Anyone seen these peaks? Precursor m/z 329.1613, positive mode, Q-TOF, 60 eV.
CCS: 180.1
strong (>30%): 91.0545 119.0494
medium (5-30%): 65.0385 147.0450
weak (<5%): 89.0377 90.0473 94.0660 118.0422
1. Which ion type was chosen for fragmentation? [M+H]+
2. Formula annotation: C17H20N4O3
3. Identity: 4-[(3S,4S)-1-(1,3-dihydro-2-benzofuran-5-carbonyl)-4-methoxypyrrolidin-3-yl]-1-methyl-1H-1,2,3-triazole
4. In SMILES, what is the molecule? COC1CN(C(=O)c2ccc3c(c2)COC3)CC1c1cn(C)nn1
